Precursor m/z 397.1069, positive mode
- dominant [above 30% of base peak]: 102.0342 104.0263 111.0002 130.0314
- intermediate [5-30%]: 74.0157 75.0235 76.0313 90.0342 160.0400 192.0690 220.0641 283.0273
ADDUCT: [M+H]+
FORMULA: C20H17ClN4O3
FRAGMENTS: 283.0273 C15H8ClN2O2+, 192.0690 C13H8N2+, 111.0002 C6H4Cl+, 102.0342 C7H4N+, 75.0235 C6H3+
GROUPS: amide, benzene ring, aryl chloride
NAME: 1-{2-[3-(3-chlorophenyl)-1,2,4-oxadiazol-5-yl]benzoyl}-N-methylazetidine-3-carboxamide
SMILES: CNC(=O)C1CN(C(=O)c2ccccc2-c2nc(-c3cccc(Cl)c3)no2)C1
INSTRUMENT: Bruker timsTOF Pro 2
COLLISION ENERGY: 60 eV
CCS: 186.3
